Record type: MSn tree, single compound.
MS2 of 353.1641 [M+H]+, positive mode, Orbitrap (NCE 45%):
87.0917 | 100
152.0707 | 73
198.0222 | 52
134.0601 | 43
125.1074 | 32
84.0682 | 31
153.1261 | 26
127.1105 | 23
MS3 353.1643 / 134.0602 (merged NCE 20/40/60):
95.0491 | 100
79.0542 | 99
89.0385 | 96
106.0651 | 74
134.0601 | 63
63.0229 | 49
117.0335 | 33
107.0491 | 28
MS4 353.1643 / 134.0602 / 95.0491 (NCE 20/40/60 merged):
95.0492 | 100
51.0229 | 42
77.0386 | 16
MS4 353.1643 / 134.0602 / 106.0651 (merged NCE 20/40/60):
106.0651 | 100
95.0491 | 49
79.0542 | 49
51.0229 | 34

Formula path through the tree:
C16H25N4O3S+, minus C8H17N3O2S gives C8H8NO+, minus C2HN gives C6H7O+
C16H25N4O3S+, minus C8H17N3O2S gives C8H8NO+, minus CO gives C7H8N+
1. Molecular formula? C16H24N4O3S
2. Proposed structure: Cc1ccc(S(=O)(=O)N2CCC(N3CCNCC3)C2)cc1C(N)=O
